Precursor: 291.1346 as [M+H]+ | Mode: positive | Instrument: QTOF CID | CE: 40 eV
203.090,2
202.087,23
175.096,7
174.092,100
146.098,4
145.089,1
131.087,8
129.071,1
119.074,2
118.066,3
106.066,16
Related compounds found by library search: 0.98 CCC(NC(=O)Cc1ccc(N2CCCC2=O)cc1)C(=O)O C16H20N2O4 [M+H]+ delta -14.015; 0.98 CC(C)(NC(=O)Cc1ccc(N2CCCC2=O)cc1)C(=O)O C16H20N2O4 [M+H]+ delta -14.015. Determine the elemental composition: C15H18N2O4. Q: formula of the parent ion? C15H19N2O4+. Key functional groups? carboxylic acid; amide; lactam; benzene ring. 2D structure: CC(NC(=O)Cc1ccc(N2CCCC2=O)cc1)C(=O)O.
